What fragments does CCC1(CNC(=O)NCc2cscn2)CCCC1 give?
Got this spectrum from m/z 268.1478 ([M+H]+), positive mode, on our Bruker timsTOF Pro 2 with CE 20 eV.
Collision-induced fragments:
1) 98.006		36
2) 115.033		100
3) 141.012		6
4) 268.148		2
CCS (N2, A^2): 166.8
